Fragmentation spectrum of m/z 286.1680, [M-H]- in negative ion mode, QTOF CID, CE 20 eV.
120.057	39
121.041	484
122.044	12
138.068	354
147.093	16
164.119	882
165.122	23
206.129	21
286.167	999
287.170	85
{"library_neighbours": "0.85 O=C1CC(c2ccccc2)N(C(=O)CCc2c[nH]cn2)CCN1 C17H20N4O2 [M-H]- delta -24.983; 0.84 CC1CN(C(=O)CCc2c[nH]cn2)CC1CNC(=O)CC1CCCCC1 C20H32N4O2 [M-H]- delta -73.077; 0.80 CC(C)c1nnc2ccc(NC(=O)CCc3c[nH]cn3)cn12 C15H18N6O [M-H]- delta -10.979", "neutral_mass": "287.1746", "formula": "C15H21N5O", "fragments": "164.119 C9H14N3-, 138.068 C6H8N3O-, 121.041 C6H5N2O-, 120.057 C6H6N3-", "smiles": "Cc1cc(C2CCCN(C(=O)CCc3c[nH]cn3)C2)[nH]n1"}
